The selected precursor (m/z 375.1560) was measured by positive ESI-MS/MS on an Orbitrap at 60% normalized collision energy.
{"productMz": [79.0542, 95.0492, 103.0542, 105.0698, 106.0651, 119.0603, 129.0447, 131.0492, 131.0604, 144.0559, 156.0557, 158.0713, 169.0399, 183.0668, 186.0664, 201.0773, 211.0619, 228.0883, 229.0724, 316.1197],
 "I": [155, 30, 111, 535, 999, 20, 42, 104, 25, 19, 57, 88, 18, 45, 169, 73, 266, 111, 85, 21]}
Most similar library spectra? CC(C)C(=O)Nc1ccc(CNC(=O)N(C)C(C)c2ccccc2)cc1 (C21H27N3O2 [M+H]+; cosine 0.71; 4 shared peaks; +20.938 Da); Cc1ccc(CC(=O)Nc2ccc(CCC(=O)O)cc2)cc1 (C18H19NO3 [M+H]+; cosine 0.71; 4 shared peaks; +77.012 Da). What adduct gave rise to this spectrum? [M+H]+. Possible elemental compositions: C12H28ClFN6S2 (-0.6 ppm), C12H19F5N6O2 (-0.6 ppm), C20H18N6O2 (-1.1 ppm), C17H19FN6O3 (-4.1 ppm); 56 CHNOPSFCl formulas within 5 ppm. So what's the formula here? C20H18N6O2. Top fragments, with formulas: 211.0619 C11H7N4O+, 106.0651 C7H8N+, 105.0698 C8H9+. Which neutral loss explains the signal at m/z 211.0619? C9H12N2O. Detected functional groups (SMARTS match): amide; benzene ring; pyrazole; pyrimidine. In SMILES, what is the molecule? NC(=O)CC(Nc1nc2c(cnn2-c2ccccc2)c(=O)[nH]1)c1ccccc1.
